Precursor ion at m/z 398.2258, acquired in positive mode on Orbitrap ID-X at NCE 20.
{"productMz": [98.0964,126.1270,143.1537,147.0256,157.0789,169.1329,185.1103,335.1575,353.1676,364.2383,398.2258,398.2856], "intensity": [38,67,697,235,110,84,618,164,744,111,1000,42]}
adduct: [M+H]+
neutral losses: C2H7N (dimethylamine or ethylamine) to 353.1676
formula: C23H31N3OS
rdbe: 10
smiles: CN(C)C1CCCCC1NC(=S)NC(c1ccccc1)C(O)c1ccccc1
